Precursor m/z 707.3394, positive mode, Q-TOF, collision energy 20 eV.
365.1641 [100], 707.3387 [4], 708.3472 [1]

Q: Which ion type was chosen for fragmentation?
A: [2M+Na]+
Q: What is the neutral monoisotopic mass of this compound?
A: 342.1744
Q: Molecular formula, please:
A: C20H23FN2O2
Q: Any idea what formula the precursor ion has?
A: C40H46F2N4NaO4+
Q: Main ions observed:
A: 365.1641 C20H23FN2NaO2+
